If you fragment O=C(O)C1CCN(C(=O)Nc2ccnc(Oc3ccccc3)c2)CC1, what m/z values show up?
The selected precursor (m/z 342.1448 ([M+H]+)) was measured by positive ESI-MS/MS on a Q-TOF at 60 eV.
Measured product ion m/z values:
(77.0398; 21.6) [C6H5+]
(91.0299; 14.5) [C5H3N2+]
(104.0509; 9.9) [C7H6N+]
(115.0552; 11.0)
(119.0248; 57.1) [C6H3N2O+]
(137.0355; 70.1) [C6H5N2O2+]
(142.0664; 5.7) [C10H8N+]
(143.0728; 7.5) [C10H9N+]
(167.0610; 7.0) [C11H7N2+]
(184.0640; 4.8) [C11H8N2O+]
(185.0721; 27.3) [C11H9N2O+]
(213.0662; 100.0) [C12H9N2O2+]
CCS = 186.5
